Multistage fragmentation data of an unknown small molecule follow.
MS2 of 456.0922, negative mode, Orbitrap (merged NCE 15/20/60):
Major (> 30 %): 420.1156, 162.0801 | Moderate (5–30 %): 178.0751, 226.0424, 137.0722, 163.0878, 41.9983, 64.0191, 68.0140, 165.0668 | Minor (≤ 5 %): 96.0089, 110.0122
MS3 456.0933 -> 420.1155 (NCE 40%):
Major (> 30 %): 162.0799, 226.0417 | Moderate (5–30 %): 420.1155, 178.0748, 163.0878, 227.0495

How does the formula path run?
C20H24Cl2N3O3S- -(ClH)-> C20H23ClN3O3S-
1. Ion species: [M+Cl]-
2. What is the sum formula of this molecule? C20H24ClN3O3S
3. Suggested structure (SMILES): O=C(c1cc(S(=O)(=O)N2CCCC2Cc2ccccc2Cl)c[nH]1)N1CCCC1
